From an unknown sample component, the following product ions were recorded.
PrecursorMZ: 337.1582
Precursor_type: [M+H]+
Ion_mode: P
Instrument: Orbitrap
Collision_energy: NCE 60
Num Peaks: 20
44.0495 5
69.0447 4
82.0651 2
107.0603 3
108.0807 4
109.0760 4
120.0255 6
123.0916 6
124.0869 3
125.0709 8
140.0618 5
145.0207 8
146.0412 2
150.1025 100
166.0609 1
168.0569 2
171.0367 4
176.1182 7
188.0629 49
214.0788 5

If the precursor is [M+H]+, then M = 337.1582 - 1.0073 = 336.1509 Da.
Mass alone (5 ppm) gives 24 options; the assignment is C15H18F2N6O, error -0.3 ppm, RDBE 9.
What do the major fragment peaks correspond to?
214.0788 C9H10F2N3O+, loss of C6H9N3
188.0629 C7H8F2N3O+, loss of C8H11N3
176.1182 C10H14N3+, loss of C5H5F2N3O
150.1025 C8H12N3+, loss of C7H7F2N3O
145.0207 C5H3F2N2O+, loss of C10H16N4
140.0618 C6H7FN3+, loss of C9H12FN3O
109.0760 C6H9N2+, loss of C9H10F2N4O
69.0447 C3H5N2+, loss of C12H14F2N4O
44.0495 C2H6N+, loss of C13H13F2N5O
Annotation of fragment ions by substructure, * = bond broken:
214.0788 *CCN(CC*)c1nc(C(F)F)cc(=O)[nH]1
176.1182 *CCN(CC*)c1nc(C)cc(C)n1
145.0207 *c1nc(C(F)F)cc(=O)[nH]1
109.0760 *c1nc(C)cc(C)n1
Answer: C15H18F2N6O, Cc1cc(C)nc(N2CCN(c3nc(C(F)F)cc(=O)[nH]3)CC2)n1
